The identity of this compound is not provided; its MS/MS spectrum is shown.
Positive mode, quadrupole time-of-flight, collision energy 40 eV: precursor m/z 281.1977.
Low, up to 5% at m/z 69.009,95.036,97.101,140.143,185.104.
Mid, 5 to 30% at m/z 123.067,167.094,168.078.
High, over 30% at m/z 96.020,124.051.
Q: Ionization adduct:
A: [M+H]+
Q: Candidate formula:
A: C14H24N4O2
Q: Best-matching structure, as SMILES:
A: n1c(C(=O)N(CCO)CC2CCCCC2)cnn1CC
